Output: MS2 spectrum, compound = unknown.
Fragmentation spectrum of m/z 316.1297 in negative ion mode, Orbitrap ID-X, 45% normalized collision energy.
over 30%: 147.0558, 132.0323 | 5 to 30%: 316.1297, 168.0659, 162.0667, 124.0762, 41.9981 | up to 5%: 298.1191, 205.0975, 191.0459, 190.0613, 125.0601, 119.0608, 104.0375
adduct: [M-H]-
formula: C16H19N3O4
smiles: OC(=O)C1CCC(NC(=O)c2cn(C)nc2-c2ccco2)CC1
